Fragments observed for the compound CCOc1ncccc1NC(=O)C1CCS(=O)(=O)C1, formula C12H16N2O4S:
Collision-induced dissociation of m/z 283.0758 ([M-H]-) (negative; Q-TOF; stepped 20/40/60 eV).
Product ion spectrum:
ProductMz	63.9626	64.9703	90.9859	109.0406	135.0197	173.0714	189.0659	191.0826	217.0983	219.1138	235.0543	283.0759
Rel. Int.	0.243	0.059	0.706	0.138	0.206	0.053	0.059	0.193	0.353	0.233	0.056	1.000
annotation	O2S-	HO2S-	C2H3O2S-	C5H5N2O-	C6H3N2O2-	C10H9N2O-	C10H9N2O2-	C10H11N2O2-	C12H13N2O2-	C12H15N2O2-	-	C12H15N2O4S-
Collision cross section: 165.0
